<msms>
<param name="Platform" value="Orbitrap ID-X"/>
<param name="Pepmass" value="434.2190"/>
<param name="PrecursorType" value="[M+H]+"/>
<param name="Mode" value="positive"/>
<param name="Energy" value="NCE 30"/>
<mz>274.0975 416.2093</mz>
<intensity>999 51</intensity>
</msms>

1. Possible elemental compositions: C15H29FN9O3P (+0.5 ppm), C24H27N5O3 (+0.8 ppm), C19H30F3N5OS (-1.4 ppm), C16H37ClN3O6P (+2.0 ppm), C14H33FN5O7P (+3.6 ppm); 56 CHNOPSFCl formulas within 5 ppm
2. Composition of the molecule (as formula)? C24H27N5O3
3. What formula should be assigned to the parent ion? C24H28N5O3+
4. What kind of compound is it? Pyrimidines and pyrimidine derivatives
5. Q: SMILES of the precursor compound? O=C(CCCCCCNC(=O)c1cnc(N(c2ccccc2)c2ccccc2)nc1)NO
